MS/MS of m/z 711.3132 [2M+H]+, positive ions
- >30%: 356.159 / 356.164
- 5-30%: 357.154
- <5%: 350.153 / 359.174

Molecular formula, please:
C19H21N3O4
Instrument:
Bruker timsTOF Pro 2
Energy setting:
20 eV
Collision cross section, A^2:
255.2
